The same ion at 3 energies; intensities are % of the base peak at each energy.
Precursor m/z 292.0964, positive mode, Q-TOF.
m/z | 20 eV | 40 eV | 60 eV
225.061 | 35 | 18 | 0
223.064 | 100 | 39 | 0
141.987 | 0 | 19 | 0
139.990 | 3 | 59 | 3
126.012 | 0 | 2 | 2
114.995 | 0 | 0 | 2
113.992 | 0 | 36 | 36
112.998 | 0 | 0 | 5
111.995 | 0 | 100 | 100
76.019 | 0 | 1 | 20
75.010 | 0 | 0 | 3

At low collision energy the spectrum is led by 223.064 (C11H12ClN2O+); at high energy, 111.995 (C5H3ClN+) takes over.
Question: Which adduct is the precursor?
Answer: [M+H]+
Question: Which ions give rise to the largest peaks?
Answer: 223.064 C11H12ClN2O+; 139.990 C6H3ClNO+; 111.995 C5H3ClN+; 76.019 C5H2N+
Question: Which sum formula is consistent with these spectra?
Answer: C13H14ClN5O
Question: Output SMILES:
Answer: O=C(c1ccc(Cl)cn1)N1CCCC1Cn1ccnn1
